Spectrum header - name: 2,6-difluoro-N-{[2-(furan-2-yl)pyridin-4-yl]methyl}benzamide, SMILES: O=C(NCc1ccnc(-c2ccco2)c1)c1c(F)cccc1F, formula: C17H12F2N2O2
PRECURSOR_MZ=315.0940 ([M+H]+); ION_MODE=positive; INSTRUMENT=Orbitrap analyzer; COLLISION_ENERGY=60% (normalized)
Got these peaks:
big peaks [30-100%]: 130.0650 [C9H8N+], 141.0145 [C7H3F2O+], 146.0599 [C9H8NO+], 159.0677 [C10H9NO+] | mid-size peaks [5-30%]: 118.0650 [C8H8N+], 145.0759 [C9H9N2+], 173.0710 [C10H9N2O+], 174.0788 [C10H10N2O+]
